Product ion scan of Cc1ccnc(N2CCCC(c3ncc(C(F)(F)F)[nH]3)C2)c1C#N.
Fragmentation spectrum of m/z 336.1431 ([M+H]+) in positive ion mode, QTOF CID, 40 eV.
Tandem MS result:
>30%: 183.073 [C9H9F2N2+] 203.080 [C9H10F3N2+]
5-30%: 134.072 [C7H8N3+] 146.072 [C8H8N3+] 157.058 [C7H7F2N2+] 163.067 [C9H8FN2+] 186.103 [C11H12N3+] 188.056 [C8H7F3N2+] 200.119 [C12H14N3+]
<5%: 189.064 [C8H8F3N2+]
Collision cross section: 170.7
